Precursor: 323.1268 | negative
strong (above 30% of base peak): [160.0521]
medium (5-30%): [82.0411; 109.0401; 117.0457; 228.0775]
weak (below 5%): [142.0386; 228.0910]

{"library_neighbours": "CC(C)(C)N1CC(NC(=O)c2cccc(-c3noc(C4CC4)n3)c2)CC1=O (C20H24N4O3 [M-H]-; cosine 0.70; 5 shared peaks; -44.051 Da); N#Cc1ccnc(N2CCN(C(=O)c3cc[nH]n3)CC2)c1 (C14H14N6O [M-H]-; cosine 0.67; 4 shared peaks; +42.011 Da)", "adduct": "[M-H]-", "neutral_mass": "324.1335", "formula": "C16H16N6O2", "fragments": "160.0521 C8H6N3O-; 109.0401 C5H5N2O-; 82.0411 C3H4N3-", "smiles": "Cc1nc(CNC(=O)c2cccc(-c3noc(C4CC4)n3)c2)n[nH]1", "instrument": "Bruker timsTOF Pro 2", "collision_energy": "40 eV", "ccs": "188.4"}
